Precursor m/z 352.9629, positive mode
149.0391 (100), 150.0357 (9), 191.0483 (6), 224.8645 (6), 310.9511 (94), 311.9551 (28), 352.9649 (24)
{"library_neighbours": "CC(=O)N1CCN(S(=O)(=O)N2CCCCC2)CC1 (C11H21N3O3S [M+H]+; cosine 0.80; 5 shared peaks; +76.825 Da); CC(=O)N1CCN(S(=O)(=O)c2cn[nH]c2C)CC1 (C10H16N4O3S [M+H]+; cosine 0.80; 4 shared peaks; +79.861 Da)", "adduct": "[M+H]+", "formula": "C10H13BrN2O3S2", "fragments": "310.9511 C8H12BrN2O2S2+; 191.0483 C6H11N2O3S+; 149.0391 C4H9N2O2S+", "neutral_losses": "C2H2O (ketene) to 310.9511", "smiles": "CC(=O)NC1CCN(S(=O)(=O)c2sccc2Br)C1", "instrument": "Bruker timsTOF Pro 2", "collision_energy": "20 eV", "ccs": "159.1"}
